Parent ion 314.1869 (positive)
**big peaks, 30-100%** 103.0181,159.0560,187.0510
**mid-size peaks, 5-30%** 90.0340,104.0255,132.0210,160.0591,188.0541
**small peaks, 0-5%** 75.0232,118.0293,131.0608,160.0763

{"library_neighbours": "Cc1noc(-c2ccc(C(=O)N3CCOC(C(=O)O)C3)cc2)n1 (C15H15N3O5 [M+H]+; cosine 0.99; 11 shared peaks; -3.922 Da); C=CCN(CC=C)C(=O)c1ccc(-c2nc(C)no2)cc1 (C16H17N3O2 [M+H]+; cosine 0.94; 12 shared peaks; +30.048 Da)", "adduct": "[M+H]+", "candidate_formulas": "C12H29Cl2N5 (-1.2 ppm), C18H23N3O2 (+1.9 ppm), C10H27N5O4S (+4.0 ppm), C11H20FN9O (+6.8 ppm), C14H29ClFNO3 (-7.6 ppm); 26 CHNOPSFCl formulas within 10 ppm", "formula": "C18H23N3O2", "precursor_ion": "C18H24N3O2+", "rdbe": "9", "smiles": "Cc1noc(-c2ccc(C(=O)N(C3CC3)C(C)C(C)C)cc2)n1", "name": "N-cyclopropyl-4-(3-methyl-1,2,4-oxadiazol-5-yl)-N-(3-methylbutan-2-yl)benzamide", "instrument": "Bruker timsTOF Pro 2", "collision_energy": "40 eV", "ccs": "179.1"}
